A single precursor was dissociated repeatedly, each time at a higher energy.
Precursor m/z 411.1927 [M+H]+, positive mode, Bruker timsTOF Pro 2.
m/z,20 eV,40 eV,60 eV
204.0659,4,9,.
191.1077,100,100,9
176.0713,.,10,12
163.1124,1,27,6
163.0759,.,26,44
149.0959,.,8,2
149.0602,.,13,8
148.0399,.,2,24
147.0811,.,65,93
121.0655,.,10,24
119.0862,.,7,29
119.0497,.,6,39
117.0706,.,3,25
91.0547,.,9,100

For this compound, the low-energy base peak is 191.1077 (C12H15O2+) and the high-energy base peak is 91.0547 (C7H7+).
Assign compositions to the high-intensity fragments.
191.1077 C12H15O2+; 176.0713 C10H10NO2+; 163.1124 C11H15O+; 163.0759 C10H11O2+; 149.0602 C9H9O2+; 148.0399 C8H6NO2+; 147.0811 C10H11O+; 121.0655 C8H9O+
Top-ranked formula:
C23H26N2O5
Please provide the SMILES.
CCOc1cc2c(cc1CNC(=O)CCCn1c(=O)oc3ccccc31)OC(C)C2
